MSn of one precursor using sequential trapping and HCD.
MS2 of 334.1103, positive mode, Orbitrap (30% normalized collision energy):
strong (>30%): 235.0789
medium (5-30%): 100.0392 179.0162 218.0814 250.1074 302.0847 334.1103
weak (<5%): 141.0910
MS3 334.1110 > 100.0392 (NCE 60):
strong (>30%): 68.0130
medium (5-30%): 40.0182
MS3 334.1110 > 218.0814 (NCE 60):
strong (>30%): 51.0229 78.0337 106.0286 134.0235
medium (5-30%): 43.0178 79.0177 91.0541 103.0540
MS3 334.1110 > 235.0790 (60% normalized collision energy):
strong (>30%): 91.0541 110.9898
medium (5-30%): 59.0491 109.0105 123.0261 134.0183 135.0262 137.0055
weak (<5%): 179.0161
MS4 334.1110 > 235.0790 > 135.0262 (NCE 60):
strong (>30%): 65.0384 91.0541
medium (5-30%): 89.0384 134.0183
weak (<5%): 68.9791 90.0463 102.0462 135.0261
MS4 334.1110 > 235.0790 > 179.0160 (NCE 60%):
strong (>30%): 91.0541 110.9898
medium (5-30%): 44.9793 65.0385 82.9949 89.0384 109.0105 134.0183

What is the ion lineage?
C17H20NO4S+ -(C13H14O2S)-> C4H6NO2+
C17H20NO4S+ -(C5H8OS)-> C12H12NO3+
C17H20NO4S+ -(C4H5NO2)-> C13H15O2S+ -(C5H8O2)-> C8H7S+
C17H20NO4S+ -(C4H5NO2)-> C13H15O2S+ -(C4H8)-> C9H7O2S+
Adduct: [M+H]+
Elemental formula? C17H19NO4S
What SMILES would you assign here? COC(=O)C1=C(N)OC2=C(C(=O)CC(C)(C)C2)C1c1cccs1
